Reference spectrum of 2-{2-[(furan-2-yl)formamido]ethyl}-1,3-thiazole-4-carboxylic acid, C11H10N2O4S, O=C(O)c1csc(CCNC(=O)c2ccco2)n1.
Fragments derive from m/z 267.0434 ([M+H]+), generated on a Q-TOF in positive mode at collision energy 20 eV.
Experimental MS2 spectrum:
112.040 7 C5H6NO2+
138.002 80 C6H4NOS+
156.012 100 C6H6NO2S+
205.044 20 C10H9N2OS+
249.034 6 C11H9N2O3S+
267.044 6 C11H11N2O4S+
Collision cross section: 154.2
